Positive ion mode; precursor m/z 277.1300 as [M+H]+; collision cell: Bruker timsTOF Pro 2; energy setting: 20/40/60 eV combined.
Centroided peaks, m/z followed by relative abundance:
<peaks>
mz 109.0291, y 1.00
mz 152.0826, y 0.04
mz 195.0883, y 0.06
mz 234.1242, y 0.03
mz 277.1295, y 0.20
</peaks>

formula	C13H16N4O3
smiles	Cc1occc1C(=O)N1CCCC(c2nnc(N)o2)C1
